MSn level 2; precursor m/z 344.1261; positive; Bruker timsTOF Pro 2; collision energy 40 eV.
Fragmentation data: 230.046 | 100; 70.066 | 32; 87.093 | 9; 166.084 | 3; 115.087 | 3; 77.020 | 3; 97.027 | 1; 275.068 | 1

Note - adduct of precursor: [M+H]+
State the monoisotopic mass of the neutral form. 343.1177
Report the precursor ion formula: C12H21F3N3O3S+
Main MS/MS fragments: 230.046 C7H11F3NO2S+, 115.087 C5H11N2O+, 87.093 C4H11N2+, 70.066 C4H8N+
Formula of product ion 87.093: C4H11N2+
Which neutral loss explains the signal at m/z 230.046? C5H10N2O
Which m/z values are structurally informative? 70.066 = pyrrolinium (proline/pyrrolidine immonium)
Predicted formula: C12H20F3N3O3S
Hydrogen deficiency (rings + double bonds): 3
Functional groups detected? amide, secondary amine, sulfonamide, piperazine, pyrrolidine, trifluoromethyl
Canonical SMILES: O=C(C1CCCN1S(=O)(=O)CCC(F)(F)F)N1CCNCC1
